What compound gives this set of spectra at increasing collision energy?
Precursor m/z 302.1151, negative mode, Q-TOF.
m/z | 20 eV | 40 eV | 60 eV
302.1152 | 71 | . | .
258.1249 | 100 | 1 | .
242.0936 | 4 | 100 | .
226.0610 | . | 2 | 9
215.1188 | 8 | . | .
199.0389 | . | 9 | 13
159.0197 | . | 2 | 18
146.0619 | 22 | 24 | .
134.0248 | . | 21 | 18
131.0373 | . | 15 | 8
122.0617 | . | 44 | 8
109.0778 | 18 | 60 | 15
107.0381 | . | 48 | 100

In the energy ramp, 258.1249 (C14H16N3O2-) starts as the base peak and 107.0381 (C6H5NO-) ends as it.
Selected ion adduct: [M-H]-. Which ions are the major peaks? 258.1249 C14H16N3O2-; 242.0936 C13H12N3O2-; 134.0248 C7H4NO2-; 131.0373 C8H5NO-; 122.0617 C7H8NO-; 109.0778 C6H9N2-; 107.0381 C6H5NO-. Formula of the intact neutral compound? C15H17N3O4. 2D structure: COc1cc(NC(=O)c2cc(C(C)C)[nH]n2)ccc1C(=O)O.
